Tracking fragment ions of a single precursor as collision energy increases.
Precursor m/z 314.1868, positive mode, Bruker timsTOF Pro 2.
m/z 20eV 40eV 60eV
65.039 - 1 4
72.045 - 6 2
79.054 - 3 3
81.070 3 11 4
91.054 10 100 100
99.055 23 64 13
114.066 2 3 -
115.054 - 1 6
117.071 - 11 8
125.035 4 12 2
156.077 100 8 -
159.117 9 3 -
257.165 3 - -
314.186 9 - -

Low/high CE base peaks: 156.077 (C6H10N3O2+) / 91.054 (C7H7+).
Question: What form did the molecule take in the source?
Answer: [M+H]+
Question: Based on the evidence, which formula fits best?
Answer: C18H23N3O2
Question: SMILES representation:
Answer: Cc1cc(NC(=O)N(C)C2CCC(c3ccccc3)CC2)no1
